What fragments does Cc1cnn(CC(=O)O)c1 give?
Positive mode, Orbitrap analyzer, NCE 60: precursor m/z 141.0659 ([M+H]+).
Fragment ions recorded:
strong (>30%): 41.0384 68.0491 95.0600 [C5H7N2+]
medium (5-30%): 42.0336 54.0335 65.0382
weak (<5%): 95.0235 [C4H3N2O+]
